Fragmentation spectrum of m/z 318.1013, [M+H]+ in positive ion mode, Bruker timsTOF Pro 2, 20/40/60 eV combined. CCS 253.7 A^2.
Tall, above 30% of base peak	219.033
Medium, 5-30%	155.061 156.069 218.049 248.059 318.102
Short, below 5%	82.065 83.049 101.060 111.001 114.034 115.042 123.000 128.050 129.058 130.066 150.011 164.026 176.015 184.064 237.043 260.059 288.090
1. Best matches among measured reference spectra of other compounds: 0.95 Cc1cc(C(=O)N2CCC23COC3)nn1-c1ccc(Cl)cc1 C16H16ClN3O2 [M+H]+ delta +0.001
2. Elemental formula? C16H16ClN3O2
3. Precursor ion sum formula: C16H17ClN3O2+
4. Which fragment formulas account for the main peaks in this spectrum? 248.059 C12H11ClN3O+, 219.033 C11H8ClN2O+, 218.049 C11H9ClN3+, 156.069 C10H8N2+, 155.061 C10H7N2+
5. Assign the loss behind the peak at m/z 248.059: C4H6O
6. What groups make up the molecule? amide, benzene ring, pyrazole, aryl chloride
7. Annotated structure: Cc1cc(C(=O)N2CCC23COC3)nn1-c1cccc(Cl)c1
